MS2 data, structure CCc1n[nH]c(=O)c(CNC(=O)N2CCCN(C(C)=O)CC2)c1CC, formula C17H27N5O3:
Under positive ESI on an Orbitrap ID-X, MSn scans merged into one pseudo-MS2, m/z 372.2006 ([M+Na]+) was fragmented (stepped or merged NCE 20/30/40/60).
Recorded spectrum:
> picco 42.0339 int. 68 <C2H4N+>
> picco 55.0177 int. 221 <C3H3O+>
> picco 70.0649 int. 294 <C4H8N+>
> picco 77.0385 int. 65
> picco 92.0255 int. 72 <C6H4O+>
> picco 95.0490 int. 99 <C6H7O+>
> picco 123.0235 int. 73
> picco 126.0545 int. 79 <C6H8NO2+>
> picco 135.0438 int. 274
> picco 154.0494 int. 254
> picco 165.0995 int. 475 <C7H14N2NaO+>
> picco 178.0856 int. 61
> picco 207.0223 int. 75
> picco 230.0896 int. 399 <C10H13N3NaO2+>
> picco 274.1549 int. 75 <C15H20N3O2+>
> picco 372.2005 int. 1000 <C17H27N5NaO3+>
